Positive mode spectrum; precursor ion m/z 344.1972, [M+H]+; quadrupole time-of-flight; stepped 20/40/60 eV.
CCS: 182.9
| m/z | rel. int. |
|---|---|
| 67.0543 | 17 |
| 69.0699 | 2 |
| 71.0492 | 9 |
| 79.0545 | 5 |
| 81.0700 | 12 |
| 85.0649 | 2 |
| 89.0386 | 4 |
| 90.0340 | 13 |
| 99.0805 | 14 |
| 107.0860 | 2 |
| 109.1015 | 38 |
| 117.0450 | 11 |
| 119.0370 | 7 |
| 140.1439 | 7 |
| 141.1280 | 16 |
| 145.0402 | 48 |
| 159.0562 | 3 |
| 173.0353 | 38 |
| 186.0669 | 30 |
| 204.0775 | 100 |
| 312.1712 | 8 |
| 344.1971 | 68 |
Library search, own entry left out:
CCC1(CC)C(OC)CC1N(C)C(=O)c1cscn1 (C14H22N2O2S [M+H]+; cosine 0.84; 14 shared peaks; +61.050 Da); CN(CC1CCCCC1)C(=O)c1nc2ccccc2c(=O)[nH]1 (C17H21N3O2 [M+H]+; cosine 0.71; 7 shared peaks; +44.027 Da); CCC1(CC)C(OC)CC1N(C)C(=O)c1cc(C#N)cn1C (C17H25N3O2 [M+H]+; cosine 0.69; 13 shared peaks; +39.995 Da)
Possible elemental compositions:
C19H25N3O3 (+1.0 ppm), C14H28F3N3OS (-1.7 ppm), C16H26FN3O4 (-2.4 ppm), C17H30NO4P (-3.9 ppm), C9H26FN9O2S (-4.4 ppm); 38 CHNOPSFCl formulas within 10 ppm
Chemical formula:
C19H25N3O3
Peak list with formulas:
204.0775 C10H10N3O2+, 173.0353 C9H5N2O2+, 145.0402 C8H5N2O+
Structure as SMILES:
CCC1(CC)C(OC)CC1N(C)C(=O)c1n[nH]c2ccccc2c1=O
Identity:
N-(2,2-diethyl-3-methoxycyclobutyl)-N-methyl-4-oxo-1,4-dihydrocinnoline-3-carboxamide
